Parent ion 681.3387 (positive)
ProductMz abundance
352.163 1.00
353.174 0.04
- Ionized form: [2M+Na]+
- MolecularFormula: C18H23N3O3
- Annotated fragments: 352.163 C18H23N3NaO3+
- Which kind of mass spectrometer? Bruker timsTOF Pro 2
- CE: 40 eV
- CCS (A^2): 242.9
